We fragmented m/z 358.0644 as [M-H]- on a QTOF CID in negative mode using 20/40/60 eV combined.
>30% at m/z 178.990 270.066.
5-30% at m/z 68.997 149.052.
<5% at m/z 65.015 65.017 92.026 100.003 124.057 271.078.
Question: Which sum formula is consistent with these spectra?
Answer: C15H13F4N3OS
Question: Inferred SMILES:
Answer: O=C(Nc1ccc(C)c(F)c1)C(C)Sc1nccc(C(F)(F)F)n1
